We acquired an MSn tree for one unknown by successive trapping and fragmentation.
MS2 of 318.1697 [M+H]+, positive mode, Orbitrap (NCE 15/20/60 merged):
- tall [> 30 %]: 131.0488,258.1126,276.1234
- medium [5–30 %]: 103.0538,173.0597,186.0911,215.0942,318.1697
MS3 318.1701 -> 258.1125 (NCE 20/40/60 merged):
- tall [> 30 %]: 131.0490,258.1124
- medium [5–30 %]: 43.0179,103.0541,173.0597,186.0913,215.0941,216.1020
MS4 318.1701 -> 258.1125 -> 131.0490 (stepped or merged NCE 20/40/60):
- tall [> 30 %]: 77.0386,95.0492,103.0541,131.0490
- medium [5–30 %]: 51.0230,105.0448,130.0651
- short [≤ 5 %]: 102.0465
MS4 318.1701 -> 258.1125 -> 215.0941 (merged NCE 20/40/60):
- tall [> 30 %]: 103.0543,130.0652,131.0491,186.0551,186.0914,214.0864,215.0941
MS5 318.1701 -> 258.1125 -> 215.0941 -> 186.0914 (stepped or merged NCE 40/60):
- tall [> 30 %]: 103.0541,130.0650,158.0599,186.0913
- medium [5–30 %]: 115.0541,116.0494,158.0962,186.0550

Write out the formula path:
C18H24NO4+ -(C3H8O)-> C15H16NO3+ -(C6H9NO2)-> C9H7O+
C18H24NO4+ -(C3H8O)-> C15H16NO3+ -(C2H3O)-> C13H13NO2+ -(CHO)-> C12H12NO+
FORMULA	C18H23NO4
NAME	4-acetyl-3-hydroxy-1-(3-isopropoxypropyl)-5-phenyl-1,5-dihydro-2H-pyrrol-2-one
SMILES	CC(=O)C1=C(O)C(=O)N(CCCOC(C)C)C1c1ccccc1
